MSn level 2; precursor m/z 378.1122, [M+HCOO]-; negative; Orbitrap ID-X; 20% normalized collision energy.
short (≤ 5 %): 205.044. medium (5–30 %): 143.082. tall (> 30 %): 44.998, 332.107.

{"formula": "C16H19N3O3S", "groups": "amide, alcohol, benzene ring, piperidine, thiazole", "smiles": "NC(=O)C1(O)CCN(C(=O)CCc2nc3ccccc3s2)CC1"}
